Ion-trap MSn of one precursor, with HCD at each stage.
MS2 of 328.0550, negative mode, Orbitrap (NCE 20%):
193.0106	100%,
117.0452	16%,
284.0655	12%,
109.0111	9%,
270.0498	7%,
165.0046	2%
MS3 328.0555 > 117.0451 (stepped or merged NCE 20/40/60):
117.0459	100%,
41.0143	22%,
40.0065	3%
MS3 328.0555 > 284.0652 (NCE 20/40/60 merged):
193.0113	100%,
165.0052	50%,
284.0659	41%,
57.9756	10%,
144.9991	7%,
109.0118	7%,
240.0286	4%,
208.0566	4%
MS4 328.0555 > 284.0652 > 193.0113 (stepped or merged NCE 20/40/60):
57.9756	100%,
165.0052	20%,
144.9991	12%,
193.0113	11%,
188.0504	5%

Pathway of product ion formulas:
C16H11FN3O2S- -(CO2)-> C15H11FN3S-
{"adduct": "[M-H]-", "formula": "C16H12FN3O2S", "smiles": "c1(SCC(=O)O)nnc(-c2ccc(F)cc2)n1-c1ccccc1"}
